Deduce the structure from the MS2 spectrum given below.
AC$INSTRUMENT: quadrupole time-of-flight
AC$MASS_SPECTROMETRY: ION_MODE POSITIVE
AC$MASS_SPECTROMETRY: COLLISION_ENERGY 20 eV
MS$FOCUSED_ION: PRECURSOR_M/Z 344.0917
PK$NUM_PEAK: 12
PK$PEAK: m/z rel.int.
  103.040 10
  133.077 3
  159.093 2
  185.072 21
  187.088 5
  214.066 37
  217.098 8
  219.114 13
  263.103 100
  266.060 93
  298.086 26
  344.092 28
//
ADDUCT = [M+H]+
NEUTRAL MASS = 343.0838
PRECURSOR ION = C13H18N3O6S+
FRAGMENTS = 298.086 C12H16N3O4S+, 266.060 C11H12N3O3S+, 263.103 C13H15N2O4+, 214.066 C8H12N3O2S+, 185.072 C11H9N2O+
NEUTRAL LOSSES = CH2O2 (formic acid (or H2O + CO)) to 298.086
FORMULA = C13H17N3O6S
RDBE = 7
GROUPS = carboxylic acid; amide; methoxy; aniline nitrogen; sulfonamide; benzene ring
SMILES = COC(C)(C(=O)O)C(=O)Nc1ccc2c(c1)N(S(N)(=O)=O)CC2
